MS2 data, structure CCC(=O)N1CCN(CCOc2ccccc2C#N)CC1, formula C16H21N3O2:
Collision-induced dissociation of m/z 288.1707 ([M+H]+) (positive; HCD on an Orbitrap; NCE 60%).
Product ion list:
LESS ABUNDANT: m/z 71.0728 [C4H9N+]; 84.0680 [C4H8N2+]; 232.1447 [C13H18N3O+]
ABUNDANT: m/z 44.0494 [C2H6N+]; 56.0493 [C3H6N+]; 57.0334 [C3H5O+]; 70.0649 [C4H8N+]; 85.0758 [C4H9N2+]; 86.0836 [C4H10N2+]; 126.0912 [C7H12NO+]; 146.0599 [C9H8NO+]; 189.1023 [C11H13N2O+]
